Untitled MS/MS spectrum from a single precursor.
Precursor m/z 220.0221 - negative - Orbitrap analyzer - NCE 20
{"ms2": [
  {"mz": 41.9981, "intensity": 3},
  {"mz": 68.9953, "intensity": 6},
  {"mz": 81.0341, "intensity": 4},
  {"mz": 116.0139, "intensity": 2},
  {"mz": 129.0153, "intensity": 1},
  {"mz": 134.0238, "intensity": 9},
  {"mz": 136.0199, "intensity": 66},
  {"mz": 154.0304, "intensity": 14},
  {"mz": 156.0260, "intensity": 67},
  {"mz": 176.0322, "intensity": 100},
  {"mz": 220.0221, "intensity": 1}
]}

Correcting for [M-H]-, the parent compound comes out at 220.0221 + 1.0073 = 221.0294 Da.
Accurate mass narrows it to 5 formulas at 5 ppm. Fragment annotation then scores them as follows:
C6H11N3O2S2 +0.5 ppm, 3%
C11H5F2NO2 +2.5 ppm, 51%
C8H6F3NO3 -2.7 ppm, 96%
In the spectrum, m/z 68.9953 is attributed to CF3- from C8H6F3NO3, which C11H5F2NO2 cannot reproduce.
Final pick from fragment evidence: C8H6F3NO3, at -2.7 ppm, RDBE 5.
Main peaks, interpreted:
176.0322 C7H5F3NO-, loss of carbon dioxide (CO2)
156.0260 C7H4F2NO-, loss of CHFO2
154.0304 C7H5FNO2-, loss of CF2O
136.0199 C7H3FNO-, loss of CH2F2O2
134.0238 C7H4NO2-, loss of CHF3O
68.9953 CF3-, loss of C7H5NO3
Suggested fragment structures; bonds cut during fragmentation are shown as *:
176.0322 *c1cccn(CC(F)(F)F)c1=O
134.0238 *Cn1cccc(C(*)=O)c1=O
68.9953 *C(F)(F)F
This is 2-Oxo-1-(2,2,2-trifluoroethyl)-1,2-dihydropyridine-3-carboxylic acid (C8H6F3NO3): c1cc(C(=O)O)c(=O)n(CC(F)(F)F)c1
